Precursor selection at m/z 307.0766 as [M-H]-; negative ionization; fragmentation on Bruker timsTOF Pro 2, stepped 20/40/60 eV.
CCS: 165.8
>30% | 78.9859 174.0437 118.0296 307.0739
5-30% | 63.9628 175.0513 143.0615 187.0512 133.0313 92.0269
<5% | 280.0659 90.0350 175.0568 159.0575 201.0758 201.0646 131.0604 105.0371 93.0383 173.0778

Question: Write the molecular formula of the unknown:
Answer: C14H16N2O4S
Question: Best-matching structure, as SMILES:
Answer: CS(=O)(=O)C1CCN(C(=O)Cc2noc3ccccc23)C1
